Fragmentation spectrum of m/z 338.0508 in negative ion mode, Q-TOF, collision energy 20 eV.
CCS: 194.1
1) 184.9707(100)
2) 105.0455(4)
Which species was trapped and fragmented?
[M-H]-
Exact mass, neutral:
339.0582
What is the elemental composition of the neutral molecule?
C14H18BrN3O2
Which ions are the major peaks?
184.9707 C6H6BrN2-; 105.0455 C6H5N2-
List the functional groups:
urea; pyridine; aryl bromide
Give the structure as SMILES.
Cc1nccc(NC(=O)NC2CCOC2C2CC2)c1Br
